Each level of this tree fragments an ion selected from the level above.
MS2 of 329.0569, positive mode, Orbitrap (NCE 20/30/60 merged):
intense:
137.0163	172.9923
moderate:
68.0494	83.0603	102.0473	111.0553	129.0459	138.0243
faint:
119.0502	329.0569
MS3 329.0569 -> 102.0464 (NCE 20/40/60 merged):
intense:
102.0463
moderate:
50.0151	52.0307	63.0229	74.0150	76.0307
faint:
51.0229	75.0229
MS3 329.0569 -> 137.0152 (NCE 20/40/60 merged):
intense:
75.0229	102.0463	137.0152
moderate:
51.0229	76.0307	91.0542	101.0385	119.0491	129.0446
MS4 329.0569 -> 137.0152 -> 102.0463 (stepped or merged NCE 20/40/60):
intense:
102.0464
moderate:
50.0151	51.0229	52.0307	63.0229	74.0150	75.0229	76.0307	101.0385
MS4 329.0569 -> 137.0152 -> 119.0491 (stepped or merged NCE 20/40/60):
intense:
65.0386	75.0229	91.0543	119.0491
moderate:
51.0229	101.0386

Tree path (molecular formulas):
C13H15Cl2N4O2+ -(C5H9Cl2N4O2)-> C8H6+
C13H15Cl2N4O2+ -(C5H9ClN4O2)-> C8H6Cl+ -(Cl)-> C8H6+
Which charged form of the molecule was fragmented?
[M+H]+
What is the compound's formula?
C13H14Cl2N4O2
Predicted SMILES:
CC(NC(=O)Cn1cc(CO)nn1)c1ccc(Cl)cc1Cl
